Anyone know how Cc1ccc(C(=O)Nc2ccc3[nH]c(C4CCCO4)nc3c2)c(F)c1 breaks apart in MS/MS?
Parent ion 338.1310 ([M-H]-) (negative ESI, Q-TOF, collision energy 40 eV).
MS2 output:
#M/Z,int
109.0457,0.10
145.0629,0.04
171.0802,0.07
198.0661,0.12
201.0898,0.16
228.0771,0.26
245.0994,0.04
247.0745,0.28
248.0799,0.14
248.0845,0.03
261.0900,0.06
261.0983,0.10
262.0971,0.33
273.0909,0.17
274.0995,0.03
288.1160,1.00
300.1157,0.04
308.1202,0.05
318.1248,0.55
338.1311,0.36
CCS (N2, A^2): 184.1
